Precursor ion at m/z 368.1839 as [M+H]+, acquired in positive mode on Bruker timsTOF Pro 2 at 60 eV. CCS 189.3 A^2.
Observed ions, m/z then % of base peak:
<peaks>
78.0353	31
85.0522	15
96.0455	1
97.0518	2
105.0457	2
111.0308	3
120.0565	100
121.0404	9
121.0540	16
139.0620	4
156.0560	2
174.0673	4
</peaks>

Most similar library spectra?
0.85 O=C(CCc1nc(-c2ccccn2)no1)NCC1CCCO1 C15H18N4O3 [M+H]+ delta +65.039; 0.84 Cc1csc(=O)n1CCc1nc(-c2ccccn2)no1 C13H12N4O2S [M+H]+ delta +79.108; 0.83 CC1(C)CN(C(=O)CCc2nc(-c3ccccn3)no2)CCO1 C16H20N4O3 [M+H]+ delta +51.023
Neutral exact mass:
367.1757
Give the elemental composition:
C18H21N7O2
Assign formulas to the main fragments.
174.0673 C9H8N3O+, 139.0620 C5H7N4O+, 120.0565 C6H6N3+, 85.0522 C2H5N4+, 78.0353 C5H4N+
Molecular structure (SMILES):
O=C(CCc1nc(-c2ccccn2)no1)Nc1ncn(C2CCCCC2)n1
